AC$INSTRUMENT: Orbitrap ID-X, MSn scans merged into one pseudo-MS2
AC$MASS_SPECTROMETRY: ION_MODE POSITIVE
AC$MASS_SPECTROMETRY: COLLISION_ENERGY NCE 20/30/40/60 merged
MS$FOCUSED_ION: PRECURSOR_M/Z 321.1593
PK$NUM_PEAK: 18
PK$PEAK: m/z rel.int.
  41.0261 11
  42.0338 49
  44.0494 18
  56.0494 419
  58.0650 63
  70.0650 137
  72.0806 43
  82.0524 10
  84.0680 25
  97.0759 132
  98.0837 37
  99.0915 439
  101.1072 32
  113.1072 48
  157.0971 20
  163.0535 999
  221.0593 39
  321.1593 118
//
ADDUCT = [M+H]+
FORMULA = C12H24N4O4S
SMILES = CC(C(=O)O)N1CCN(S(=O)(=O)N2CCN(C)CC2)CC1
